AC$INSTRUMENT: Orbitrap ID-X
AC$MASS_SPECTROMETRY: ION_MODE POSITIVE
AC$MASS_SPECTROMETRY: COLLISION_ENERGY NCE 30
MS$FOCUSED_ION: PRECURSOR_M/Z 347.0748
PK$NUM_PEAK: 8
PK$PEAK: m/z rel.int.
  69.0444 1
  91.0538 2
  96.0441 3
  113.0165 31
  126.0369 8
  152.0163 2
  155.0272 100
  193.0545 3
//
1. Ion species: [M+H]+
2. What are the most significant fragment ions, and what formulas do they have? 155.0272 C6H7N2OS+; 113.0165 C4H5N2S+
3. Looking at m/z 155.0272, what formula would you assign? C6H7N2OS+
4. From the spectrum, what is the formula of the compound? C14H14N6OS2
5. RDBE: 11
6. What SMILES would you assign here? CC(=O)Nc1nc(CSc2nnc(-c3ccncc3)n2C)cs1
7. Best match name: N-[4-({[4-methyl-5-(pyridin-4-yl)-4H-1,2,4-triazol-3-yl]sulfanyl}methyl)-1,3-thiazol-2-yl]acetamide
